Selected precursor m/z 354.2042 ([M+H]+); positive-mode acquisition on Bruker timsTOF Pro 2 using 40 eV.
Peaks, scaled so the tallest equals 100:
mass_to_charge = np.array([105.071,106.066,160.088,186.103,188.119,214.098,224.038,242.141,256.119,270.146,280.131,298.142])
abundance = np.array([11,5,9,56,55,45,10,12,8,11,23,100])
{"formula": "C18H23N7O", "smiles": "Cc1nn(C)c2nc(C3CC3)cc(C(=O)Nc3ncnn3C(C)(C)C)c12"}
